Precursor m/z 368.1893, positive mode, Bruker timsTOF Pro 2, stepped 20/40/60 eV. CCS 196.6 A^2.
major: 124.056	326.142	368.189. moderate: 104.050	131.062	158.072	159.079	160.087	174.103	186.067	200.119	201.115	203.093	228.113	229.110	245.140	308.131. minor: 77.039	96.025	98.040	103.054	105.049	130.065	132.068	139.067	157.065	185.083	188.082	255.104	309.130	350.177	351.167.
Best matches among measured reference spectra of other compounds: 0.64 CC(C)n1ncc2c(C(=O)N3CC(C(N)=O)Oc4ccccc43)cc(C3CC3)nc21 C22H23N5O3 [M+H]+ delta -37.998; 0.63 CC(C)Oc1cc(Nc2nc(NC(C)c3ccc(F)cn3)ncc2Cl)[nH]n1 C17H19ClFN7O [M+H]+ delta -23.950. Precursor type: [M+H]+. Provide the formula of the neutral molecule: C20H22FN5O. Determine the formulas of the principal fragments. 326.142 C17H17FN5O+, 203.093 C10H11N4O+, 186.067 C10H8N3O+, 160.087 C9H10N3+, 124.056 C7H7FN+. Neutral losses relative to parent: C3H6 (propene) to 326.142. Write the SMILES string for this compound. CC(NC(=O)c1cc(C2CC2)nc2c1cnn2C(C)C)c1ncccc1F.
